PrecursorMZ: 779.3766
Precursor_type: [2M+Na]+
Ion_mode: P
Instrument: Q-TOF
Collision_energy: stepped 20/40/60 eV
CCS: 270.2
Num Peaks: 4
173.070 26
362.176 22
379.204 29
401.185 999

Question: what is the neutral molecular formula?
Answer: C23H26N2O3
Question: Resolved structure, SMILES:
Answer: CC(C)c1ccc2c(c1)C1(CCO2)CC1C(=O)NCc1cccc(C(N)=O)c1
